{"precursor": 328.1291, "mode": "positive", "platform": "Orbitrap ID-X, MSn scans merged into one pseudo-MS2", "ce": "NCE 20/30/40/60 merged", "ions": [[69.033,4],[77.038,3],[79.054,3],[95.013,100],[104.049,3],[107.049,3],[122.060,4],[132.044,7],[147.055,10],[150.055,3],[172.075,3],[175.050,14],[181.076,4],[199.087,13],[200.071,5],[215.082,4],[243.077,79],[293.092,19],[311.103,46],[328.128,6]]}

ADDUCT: [M+NH4]+
NEUTRAL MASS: 310.0954
FORMULA: C17H14N2O4
PRECURSOR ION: C17H18N3O4+
NEUTRAL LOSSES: H3N (ammonia from the adduct) to 311.103
SMILES: Cc1ccc(NC(=O)c2ccco2)cc1NC(=O)c1ccco1
